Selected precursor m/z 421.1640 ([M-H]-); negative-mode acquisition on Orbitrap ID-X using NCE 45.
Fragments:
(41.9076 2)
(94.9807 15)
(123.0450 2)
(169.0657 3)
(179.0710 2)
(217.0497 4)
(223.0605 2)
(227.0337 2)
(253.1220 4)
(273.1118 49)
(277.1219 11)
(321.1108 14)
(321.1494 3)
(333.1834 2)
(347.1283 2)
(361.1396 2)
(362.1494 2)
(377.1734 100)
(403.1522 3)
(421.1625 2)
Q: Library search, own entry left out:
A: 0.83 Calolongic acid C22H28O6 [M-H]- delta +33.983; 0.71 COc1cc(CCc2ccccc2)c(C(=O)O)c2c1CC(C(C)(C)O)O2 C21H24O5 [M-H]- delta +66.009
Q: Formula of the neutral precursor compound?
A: C25H26O6
Q: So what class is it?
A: 1-benzopyrans
Q: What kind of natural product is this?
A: Shikimates and Phenylpropanoids / Coumarins
Q: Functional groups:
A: carboxylic acid, ketone, phenol, benzene ring
Q: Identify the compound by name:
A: 3-[(7S,8S)-5-hydroxy-2,2,7,8-tetramethyl-6-oxo-7,8-dihydropyrano[3,2-g]chromen-10-yl]-3-phenylpropanoic acid
Q: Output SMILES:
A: CC1Oc2c(c(O)c3c(c2C(CC(=O)O)c2ccccc2)OC(C)(C)C=C3)C(=O)C1C
Q: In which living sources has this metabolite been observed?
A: Calophyllum polyanthum, Calophyllum membranaceum, Calophyllum chapelieri, Calophyllum calaba and others
